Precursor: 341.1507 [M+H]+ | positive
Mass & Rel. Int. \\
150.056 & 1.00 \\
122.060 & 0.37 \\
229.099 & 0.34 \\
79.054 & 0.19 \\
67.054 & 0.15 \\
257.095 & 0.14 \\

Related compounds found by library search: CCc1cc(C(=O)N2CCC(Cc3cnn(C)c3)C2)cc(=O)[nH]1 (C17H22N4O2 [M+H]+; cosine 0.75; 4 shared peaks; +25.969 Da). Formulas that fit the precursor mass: C16H21FN2O5 (-0.1 ppm), C17H25O5P (-1.6 ppm), C19H20N2O4 (+3.3 ppm), C11H21F5N2O4 (+3.7 ppm); 29 CHNOPSFCl formulas within 5 ppm. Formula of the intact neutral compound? C19H20N2O4. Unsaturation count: 11. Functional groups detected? amide, benzene ring, pyridine. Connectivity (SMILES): O1c2ccc(NC(=O)c3cc(CC)[nH]c(=O)c3)cc2OC12CCCC2. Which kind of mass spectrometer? Orbitrap ID-X. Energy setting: 45% (normalized).
